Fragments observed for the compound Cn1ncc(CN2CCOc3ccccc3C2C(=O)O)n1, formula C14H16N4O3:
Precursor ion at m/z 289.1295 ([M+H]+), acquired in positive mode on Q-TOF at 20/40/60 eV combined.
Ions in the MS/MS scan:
69.0453 | 6; 96.0561 | 100; 110.0715 | 2; 137.0825 | 3; 139.0981 | 8; 148.0761 | 5; 243.1247 | 88; 289.1299 | 21
Ion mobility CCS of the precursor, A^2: 163.0
